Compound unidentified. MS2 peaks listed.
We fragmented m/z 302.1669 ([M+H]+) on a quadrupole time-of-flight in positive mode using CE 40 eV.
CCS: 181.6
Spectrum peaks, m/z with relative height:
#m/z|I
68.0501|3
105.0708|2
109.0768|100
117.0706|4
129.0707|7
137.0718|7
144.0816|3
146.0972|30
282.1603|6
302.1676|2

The [M+H]+ assignment implies a neutral mass of 302.1669 - 1.0073 = 301.1596 Da.
Mass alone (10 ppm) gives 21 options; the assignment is C17H20FN3O, error +1.9 ppm, RDBE 9.
Consistent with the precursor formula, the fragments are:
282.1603 C17H20N3O+, loss of hydrogen fluoride (FH)
137.0718 C7H9N2O+, loss of C10H12FN
Each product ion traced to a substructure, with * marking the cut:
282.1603 *C1(c2ccccc2)CCN(C(=O)Cc2c(C)n[nH]c2C)C1
137.0718 *C(=O)Cc1c(C)n[nH]c1C
Taken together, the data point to 2-(3,5-dimethyl-1H-pyrazol-4-yl)-1-(3-fluoro-3-phenylpyrrolidin-1-yl)ethan-1-one (C17H20FN3O; Cc1n[nH]c(C)c1CC(=O)N1CCC(F)(c2ccccc2)C1).
